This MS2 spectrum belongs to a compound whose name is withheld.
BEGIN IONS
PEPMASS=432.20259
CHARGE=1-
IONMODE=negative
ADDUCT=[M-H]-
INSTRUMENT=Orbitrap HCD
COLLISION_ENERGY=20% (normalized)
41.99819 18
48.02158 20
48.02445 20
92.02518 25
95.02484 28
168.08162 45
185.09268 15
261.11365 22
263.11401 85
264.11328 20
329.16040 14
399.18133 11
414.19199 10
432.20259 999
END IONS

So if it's [M-H]-, the molecule itself is 432.20259 + 1.0073 = 433.2099 Da.
Within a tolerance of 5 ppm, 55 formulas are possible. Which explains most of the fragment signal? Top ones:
C19H27F4N5O2 -0.5 ppm, 77%
C18H28N9O2P -1.1 ppm, 90%
C15H37FN5O2PS2 -2.7 ppm, 78%
C24H27N5O3 -3.5 ppm, 94%
We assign C24H27N5O3, which fits the MS/MS peaks best (-3.5 ppm; RDBE = 14).
Fragments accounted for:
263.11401 C12H15N4O3-, loss of C12H11N
168.08162 C12H10N-, loss of C12H16N4O3
Fragment-to-structure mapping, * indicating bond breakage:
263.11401 *c1ncc(C(=O)NCCCCCCC(=O)NO)cn1
168.08162 *N(c1ccccc1)c1ccccc1
Formula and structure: C24H27N5O3; O=C(CCCCCCNC(=O)c1cnc(N(c2ccccc2)c2ccccc2)nc1)NO
Classification: Organoheterocyclic compounds > Diazines > Pyrimidines and pyrimidine derivatives
